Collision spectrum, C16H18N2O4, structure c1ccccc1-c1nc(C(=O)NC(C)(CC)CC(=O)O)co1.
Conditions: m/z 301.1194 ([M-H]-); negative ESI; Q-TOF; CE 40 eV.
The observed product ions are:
intense (over 30%): m/z 144.045 [C9H6NO-]
moderate (5 to 30%): m/z 187.052 [C10H7N2O2-] 117.035 186.044 [C10H6N2O2-]
faint (up to 5%): m/z 102.035
Ion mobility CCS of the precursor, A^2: 178.8
